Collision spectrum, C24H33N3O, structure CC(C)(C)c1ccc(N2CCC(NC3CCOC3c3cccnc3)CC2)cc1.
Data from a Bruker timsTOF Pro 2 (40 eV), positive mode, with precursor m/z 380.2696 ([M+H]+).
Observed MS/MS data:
216.1751 100 <C15H22N+> / 160.1126 80 <C11H14N+> / 132.0808 14 <C9H10N+> / 162.1276 13 <C11H16N+> / 188.1436 9 <C13H18N+> / 201.1515 7 <C14H19N+> / 106.0650 3 <C7H8N+> / 118.0653 2 <C8H8N+>
Collision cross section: 191.9
